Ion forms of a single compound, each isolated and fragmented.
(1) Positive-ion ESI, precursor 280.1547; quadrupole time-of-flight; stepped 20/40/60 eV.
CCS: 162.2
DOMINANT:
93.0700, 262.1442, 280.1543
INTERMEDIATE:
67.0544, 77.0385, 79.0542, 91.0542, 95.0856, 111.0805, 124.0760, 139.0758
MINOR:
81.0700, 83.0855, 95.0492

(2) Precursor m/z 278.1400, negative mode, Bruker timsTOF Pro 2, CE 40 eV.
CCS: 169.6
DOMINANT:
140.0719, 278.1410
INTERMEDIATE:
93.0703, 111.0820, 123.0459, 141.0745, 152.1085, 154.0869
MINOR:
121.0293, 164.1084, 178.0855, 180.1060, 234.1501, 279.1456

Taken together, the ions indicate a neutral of 279.1474 from 280.1547 as [M+H]+; 279.1473 from 278.1400 as [M-H]-.
Formula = C15H21NO4
Fragments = from the [M+H]+ precursor, 262.1442 C15H20NO3+; 139.0758 C8H11O2+; 95.0856 C7H11+; 93.0700 C7H9+; 77.0385 C6H5+
Smiles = C1C2CCC(CC1C(=O)NC1CC3CC3(C(=O)O)C1)O2
Name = (1RS,3RS,5RS)-3-[(1R,3R,5S)-8-oxabicyclo[3.2.1]octane-3-amido]bicyclo[3.1.0]hexane-1-carboxylic acid
